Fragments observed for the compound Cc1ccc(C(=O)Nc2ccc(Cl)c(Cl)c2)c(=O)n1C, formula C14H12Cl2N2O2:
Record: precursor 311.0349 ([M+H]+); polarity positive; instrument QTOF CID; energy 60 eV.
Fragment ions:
{65.0386; 11 / 67.0545; 5 / 77.0380; 5 / 78.0336; 3 / 79.0417; 4 / 92.0498; 71 / 93.0327; 2 / 94.0650; 16 / 107.0365; 13 / 120.0443; 24 / 122.0601; 9 / 150.0550; 100 / 243.0308; 4 / 257.0469; 2}
